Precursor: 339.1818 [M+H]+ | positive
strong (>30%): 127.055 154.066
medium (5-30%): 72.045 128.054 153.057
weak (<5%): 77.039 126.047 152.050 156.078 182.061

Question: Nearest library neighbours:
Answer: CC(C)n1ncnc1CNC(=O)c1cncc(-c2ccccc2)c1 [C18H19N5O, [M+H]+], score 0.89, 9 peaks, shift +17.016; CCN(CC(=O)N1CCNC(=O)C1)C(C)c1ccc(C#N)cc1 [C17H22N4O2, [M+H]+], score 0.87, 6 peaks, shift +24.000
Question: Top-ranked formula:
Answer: C19H22N4O2
Question: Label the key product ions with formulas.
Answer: 182.061 C12H8NO+; 154.066 C11H8N+; 153.057 C11H7N+; 152.050 C11H6N+; 72.045 C3H6NO+
Question: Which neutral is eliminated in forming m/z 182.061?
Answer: C7H15N3O
Question: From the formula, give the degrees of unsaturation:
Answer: 11
Question: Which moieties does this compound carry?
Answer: amide; urea; benzene ring; pyridine; piperazine
Question: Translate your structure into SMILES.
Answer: CN(C)C(=O)N1CCN(C(=O)c2cncc(-c3ccccc3)c2)CC1
Question: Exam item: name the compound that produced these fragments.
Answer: N,N-dimethyl-4-(5-phenylpyridine-3-carbonyl)piperazine-1-carboxamide
Question: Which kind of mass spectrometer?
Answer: Bruker timsTOF Pro 2
Question: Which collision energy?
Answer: 60 eV
Question: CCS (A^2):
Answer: 185.6
